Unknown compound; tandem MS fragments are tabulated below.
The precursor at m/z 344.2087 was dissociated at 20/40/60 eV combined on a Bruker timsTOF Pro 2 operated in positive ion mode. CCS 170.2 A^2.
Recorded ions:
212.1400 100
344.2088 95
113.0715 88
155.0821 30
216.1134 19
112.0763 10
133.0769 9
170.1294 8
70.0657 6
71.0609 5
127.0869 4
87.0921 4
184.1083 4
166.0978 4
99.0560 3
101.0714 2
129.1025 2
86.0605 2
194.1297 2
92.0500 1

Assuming [M+H]+, subtracting the adduct gives 344.2087 - 1.0073 = 343.2014 Da for the neutral.
29 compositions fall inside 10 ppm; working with C18H25N5O2 (+1.7 ppm; RDBE 9).
Reading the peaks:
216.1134 C12H14N3O+, loss of C6H12N2O
212.1400 C10H18N3O2+, loss of C8H8N2
155.0821 C7H11N2O2+, loss of C11H15N3
113.0715 C5H9N2O+, loss of C13H17N3O
112.0763 C6H10NO+, loss of C12H16N4O
Annotated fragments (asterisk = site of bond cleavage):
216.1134 *C(=O)NCCCn1c(C)nc2ccccc21
212.1400 *CCCNC(=O)N1CCN(C(C)=O)CC1
155.0821 *C(=O)N1CCN(C(C)=O)CC1
112.0763 *CCN(CC*)C(C)=O
Annotated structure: 4-acetyl-N-[3-(2-methyl-1H-1,3-benzodiazol-1-yl)propyl]piperazine-1-carboxamide (C18H25N5O2), c1cccc2c1nc(C)n2CCCNC(=O)N1CCN(C(C)=O)CC1
